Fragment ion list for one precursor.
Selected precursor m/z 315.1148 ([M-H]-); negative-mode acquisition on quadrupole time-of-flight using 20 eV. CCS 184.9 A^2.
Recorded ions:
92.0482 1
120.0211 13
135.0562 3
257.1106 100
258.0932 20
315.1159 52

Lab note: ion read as [M-H]-, so M = 315.1148 + 1.0073 = 316.1221 Da.
Elemental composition C17H17FN2O3 (-0.8 ppm, RDBE 10), picked from 53 formulas within 10 ppm.
Key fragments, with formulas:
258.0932 C15H13FNO2-, loss of C2H3NO
257.1106 C15H14FN2O-, loss of C2H2O2
120.0211 C7H4O2-, loss of C10H12FN2O
Here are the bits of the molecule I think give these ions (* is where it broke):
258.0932 *Oc1ccc(C(=O)NCc2ccc(C)c(F)c2)cc1
120.0211 *Oc1ccc(C(*)=O)cc1
Here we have 4-(carbamoylmethoxy)-N-[(3-fluoro-4-methylphenyl)methyl]benzamide, C17H17FN2O3, whose SMILES is c1cc(CNC(=O)c2ccc(OCC(N)=O)cc2)cc(F)c1C.
